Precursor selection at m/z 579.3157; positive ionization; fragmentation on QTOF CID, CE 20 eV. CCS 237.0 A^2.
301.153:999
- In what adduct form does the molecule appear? [2M+Na]+
- Neutral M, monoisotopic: 278.1630
- Formula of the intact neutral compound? C15H22N2O3
